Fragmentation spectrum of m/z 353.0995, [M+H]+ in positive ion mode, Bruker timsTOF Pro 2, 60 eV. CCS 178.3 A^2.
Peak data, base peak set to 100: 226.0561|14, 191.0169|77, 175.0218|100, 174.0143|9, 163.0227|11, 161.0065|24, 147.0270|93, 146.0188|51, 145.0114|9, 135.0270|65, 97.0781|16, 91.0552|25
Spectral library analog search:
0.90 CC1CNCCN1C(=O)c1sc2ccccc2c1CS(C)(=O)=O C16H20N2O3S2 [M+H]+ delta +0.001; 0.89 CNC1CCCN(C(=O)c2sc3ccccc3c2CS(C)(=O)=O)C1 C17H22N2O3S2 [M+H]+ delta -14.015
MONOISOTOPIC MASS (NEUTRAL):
352.0915
Molecular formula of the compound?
C16H20N2O3S2
Peak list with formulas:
175.0218 C10H7OS+; 147.0270 C9H7S+; 135.0270 C8H7S+
Functional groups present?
amide; sulfone; secondary amine; benzene ring; pyrrolidine; thiophene
Structure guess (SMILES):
CN(C(=O)c1sc2ccccc2c1CS(C)(=O)=O)C1CCNC1
